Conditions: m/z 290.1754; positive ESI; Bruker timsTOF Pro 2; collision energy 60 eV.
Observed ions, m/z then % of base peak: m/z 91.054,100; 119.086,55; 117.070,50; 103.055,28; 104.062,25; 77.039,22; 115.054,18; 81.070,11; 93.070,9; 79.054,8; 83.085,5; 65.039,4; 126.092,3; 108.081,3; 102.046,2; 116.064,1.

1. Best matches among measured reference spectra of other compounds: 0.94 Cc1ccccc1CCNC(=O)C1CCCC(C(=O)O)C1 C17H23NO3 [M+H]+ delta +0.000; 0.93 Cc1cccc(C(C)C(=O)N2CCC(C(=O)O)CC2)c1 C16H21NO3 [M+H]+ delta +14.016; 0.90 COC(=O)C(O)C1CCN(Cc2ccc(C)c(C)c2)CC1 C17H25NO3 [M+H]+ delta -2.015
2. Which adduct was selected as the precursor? [M+H]+
3. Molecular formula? C17H23NO3
4. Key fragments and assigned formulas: 119.086 C9H11+; 117.070 C9H9+; 104.062 C8H8+; 103.055 C8H7+; 91.054 C7H7+
5. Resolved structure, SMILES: Cc1ccccc1C(C)NC(=O)C1CCCC(C(=O)O)C1
